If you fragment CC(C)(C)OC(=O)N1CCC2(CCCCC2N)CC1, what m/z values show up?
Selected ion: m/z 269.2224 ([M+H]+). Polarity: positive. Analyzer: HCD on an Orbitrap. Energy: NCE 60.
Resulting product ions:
                  m/z RelativeIntensity [%]
-------------------------------------------
              44.0493                   100
              55.0539                    15
              56.0492                    60
              57.0696                    57
              67.0538                    65
              70.0648                    57
              79.0538                    24
              81.0694                    84
              84.0804                    21
              88.0388                    56
              93.0694                    41
             100.0390                    15
             107.0851                    19
             109.1008                    41
             121.1006                    17
             123.1165                    23
             152.1430                    91
             196.1326                    33
